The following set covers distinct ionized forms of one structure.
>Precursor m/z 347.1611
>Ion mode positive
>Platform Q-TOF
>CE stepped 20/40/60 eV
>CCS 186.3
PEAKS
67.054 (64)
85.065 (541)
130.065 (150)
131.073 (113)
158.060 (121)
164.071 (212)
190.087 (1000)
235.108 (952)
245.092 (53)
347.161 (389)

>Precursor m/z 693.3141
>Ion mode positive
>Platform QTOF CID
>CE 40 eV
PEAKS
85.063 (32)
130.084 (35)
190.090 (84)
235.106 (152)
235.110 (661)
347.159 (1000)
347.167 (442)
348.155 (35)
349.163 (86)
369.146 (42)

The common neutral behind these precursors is 346.1538 from 347.1611 as [M+H]+; 346.1534 from 693.3141 as [2M+H]+.
Q: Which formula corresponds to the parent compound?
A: C18H22N2O5
Q: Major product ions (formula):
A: from the [M+H]+ precursor, 235.108 C12H15N2O3+, 190.087 C11H12NO2+, 164.071 C9H10NO2+, 130.065 C9H8N+, 85.065 C5H9O+
Q: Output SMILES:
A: N(C(=O)C1CCCCO1)C1CCc2cc(C(=O)OC)ccc2NC1=O
